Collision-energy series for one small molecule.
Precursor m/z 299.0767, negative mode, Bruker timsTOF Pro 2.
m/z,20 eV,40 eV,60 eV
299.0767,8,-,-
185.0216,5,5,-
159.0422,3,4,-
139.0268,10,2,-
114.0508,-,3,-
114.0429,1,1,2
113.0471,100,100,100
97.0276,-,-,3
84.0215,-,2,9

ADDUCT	[M-H]-
FRAGMENTS	113.0471 C3H5N4O-
FORMULA	C12H11F3N4O2
NAME	N-[(5-oxo-4,5-dihydro-1H-1,2,4-triazol-3-yl)methyl]-2-[4-(trifluoromethyl)phenyl]acetamide
SMILES	[nH]1c(CNC(=O)Cc2ccc(C(F)(F)F)cc2)n[nH]c1=O
